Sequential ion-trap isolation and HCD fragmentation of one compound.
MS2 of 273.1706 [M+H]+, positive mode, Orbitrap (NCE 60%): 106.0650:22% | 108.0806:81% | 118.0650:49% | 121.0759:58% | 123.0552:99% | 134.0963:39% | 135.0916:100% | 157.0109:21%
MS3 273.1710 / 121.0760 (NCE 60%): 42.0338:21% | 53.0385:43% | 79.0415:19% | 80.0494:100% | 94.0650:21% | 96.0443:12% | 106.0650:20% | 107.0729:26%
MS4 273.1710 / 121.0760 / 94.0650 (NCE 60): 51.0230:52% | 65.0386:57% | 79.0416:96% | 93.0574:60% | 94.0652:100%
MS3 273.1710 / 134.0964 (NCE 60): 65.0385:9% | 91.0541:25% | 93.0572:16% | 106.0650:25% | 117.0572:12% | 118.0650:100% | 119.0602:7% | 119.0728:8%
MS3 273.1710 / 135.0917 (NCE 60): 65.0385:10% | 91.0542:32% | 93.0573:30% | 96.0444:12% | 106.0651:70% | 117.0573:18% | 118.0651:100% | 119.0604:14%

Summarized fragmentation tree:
C15H21N4O+, minus C8H12N2O gives C7H9N2+, minus CHN gives C6H8N+
C15H21N4O+, minus C6H9N3O gives C9H12N+
C15H21N4O+, minus C7H10N2O gives C8H11N2+
FORMULA	C15H20N4O
SMILES	CCc1cnccc1C(C)NC(=O)c1cc(C)nn1C
